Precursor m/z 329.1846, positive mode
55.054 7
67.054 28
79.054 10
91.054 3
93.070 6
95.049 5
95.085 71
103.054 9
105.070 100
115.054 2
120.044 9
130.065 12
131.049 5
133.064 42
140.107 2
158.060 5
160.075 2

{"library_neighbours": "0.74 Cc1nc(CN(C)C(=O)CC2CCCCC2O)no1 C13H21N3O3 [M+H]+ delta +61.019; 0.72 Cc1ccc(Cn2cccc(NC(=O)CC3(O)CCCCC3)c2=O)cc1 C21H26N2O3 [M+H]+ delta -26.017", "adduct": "[M+H]+", "candidate_formulas": "C11H28N4O5S (-2.2 ppm), C19H24N2O3 (-4.2 ppm), C11H25FN4O6 (+4.6 ppm); 18 CHNOPSFCl formulas within 5 ppm", "formula": "C19H24N2O3", "fragments": "133.064 C9H9O+, 105.070 C8H9+, 95.085 C7H11+", "smiles": "COCCC1(c2nc(C3CCOc4ccccc43)no2)CCCC1", "instrument": "Orbitrap ID-X", "collision_energy": "60% (normalized)"}
